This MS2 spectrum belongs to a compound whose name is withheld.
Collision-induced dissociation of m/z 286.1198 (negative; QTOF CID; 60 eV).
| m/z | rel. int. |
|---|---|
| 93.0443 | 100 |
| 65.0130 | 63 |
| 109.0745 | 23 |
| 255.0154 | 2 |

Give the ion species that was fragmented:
[M-H]-
What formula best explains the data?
C15H17N3O3
Molecular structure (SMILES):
CC(C)n1ccc(C(=O)Nc2ccccc2CC(=O)O)n1
